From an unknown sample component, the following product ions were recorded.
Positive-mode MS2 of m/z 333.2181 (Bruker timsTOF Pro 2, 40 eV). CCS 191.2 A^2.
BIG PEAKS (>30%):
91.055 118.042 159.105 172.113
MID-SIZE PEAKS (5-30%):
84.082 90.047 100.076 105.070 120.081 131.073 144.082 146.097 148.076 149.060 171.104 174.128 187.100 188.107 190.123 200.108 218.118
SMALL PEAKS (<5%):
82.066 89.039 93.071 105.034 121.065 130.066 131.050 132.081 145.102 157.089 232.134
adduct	[M+H]+
neutral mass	332.2100
precursor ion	C19H29N2O3+
fragments	172.113 C12H14N+, 118.042 C8H6O+, 91.055 C7H7+
diagnostic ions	100.076 = methylene-morpholinium, 91.055 = benzyl/tropylium
formula	C19H28N2O3
rdbe	7
groups	amide; alcohol; tertiary amine; benzene ring; morpholine; pyrrolidine
smiles	CC1CN(Cc2ccc(C(=O)N3CCCC3CO)cc2)CC(C)O1
